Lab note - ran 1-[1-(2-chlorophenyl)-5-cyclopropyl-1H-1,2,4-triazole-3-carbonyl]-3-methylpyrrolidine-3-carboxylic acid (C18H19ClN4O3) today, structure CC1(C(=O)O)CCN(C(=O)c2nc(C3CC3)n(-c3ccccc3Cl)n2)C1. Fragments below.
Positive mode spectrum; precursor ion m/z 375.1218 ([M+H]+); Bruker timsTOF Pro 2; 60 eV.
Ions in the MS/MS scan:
# large (above 30% of base peak)
151.0063 / 111.0002 [C6H4Cl+] / 98.9999
# medium (5-30%)
246.0440 [C12H9ClN3O+] / 139.0064 / 179.0014
# small (below 5%)
122.9998 / 115.0298 / 123.9953
CCS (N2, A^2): 189.4
